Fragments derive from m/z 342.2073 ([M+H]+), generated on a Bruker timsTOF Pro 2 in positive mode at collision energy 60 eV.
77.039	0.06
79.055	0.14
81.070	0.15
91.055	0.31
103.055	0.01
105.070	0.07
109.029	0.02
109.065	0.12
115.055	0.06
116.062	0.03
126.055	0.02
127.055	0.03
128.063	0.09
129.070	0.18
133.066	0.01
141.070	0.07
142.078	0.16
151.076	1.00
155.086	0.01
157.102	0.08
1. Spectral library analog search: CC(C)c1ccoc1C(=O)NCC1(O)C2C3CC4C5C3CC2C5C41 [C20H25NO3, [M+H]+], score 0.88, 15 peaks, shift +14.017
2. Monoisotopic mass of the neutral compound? 341.1991
3. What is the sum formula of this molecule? C21H27NO3
4. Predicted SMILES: Cc1oc(C(C)C)cc1C(=O)NCC1(O)C2C3CC4C5C3CC2C5C41
